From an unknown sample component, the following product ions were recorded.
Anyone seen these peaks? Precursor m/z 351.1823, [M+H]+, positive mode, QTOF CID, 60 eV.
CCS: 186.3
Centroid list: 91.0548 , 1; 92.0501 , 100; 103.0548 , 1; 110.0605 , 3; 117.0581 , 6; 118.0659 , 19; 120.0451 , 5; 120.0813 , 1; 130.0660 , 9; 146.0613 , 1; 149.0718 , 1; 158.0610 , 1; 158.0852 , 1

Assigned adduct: [M+H]+. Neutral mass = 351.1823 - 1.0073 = 350.1750 Da.
Formula: C20H22N4O2, +2.1 ppm, RDBE 12 (one of 47 candidates at 10 ppm).
Can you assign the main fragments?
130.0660 C9H8N+, loss of C11H15N3O2
120.0451 C7H6NO+, loss of C13H17N3O
118.0659 C8H8N+, loss of C12H15N3O2
117.0581 C8H7N+, loss of C12H16N3O2
110.0605 C6H8NO+, loss of C14H15N3O
92.0501 C6H6N+, loss of C14H17N3O2
Each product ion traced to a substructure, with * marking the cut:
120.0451 *C(=O)c1cccc(C)n1
92.0501 *c1cccc(C)n1
Result: N-{[(2R,3S)-1-cyclopropyl-5-oxo-2-(pyridin-3-yl)pyrrolidin-3-yl]methyl}-6-methylpyridine-2-carboxamide | C20H22N4O2 | c1cncc(C2C(CNC(=O)c3cccc(C)n3)CC(=O)N2C2CC2)c1
